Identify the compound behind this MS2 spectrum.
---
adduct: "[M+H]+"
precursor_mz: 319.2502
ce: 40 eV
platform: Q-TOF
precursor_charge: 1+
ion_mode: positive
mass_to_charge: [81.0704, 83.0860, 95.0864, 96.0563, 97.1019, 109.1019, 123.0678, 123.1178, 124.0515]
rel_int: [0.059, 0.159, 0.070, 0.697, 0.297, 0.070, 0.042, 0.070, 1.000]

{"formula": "C18H30N4O", "groups": "amide", "smiles": "O=C(CCc1nnc[nH]1)NCC1(C2CCCCC2)CCCCC1"}
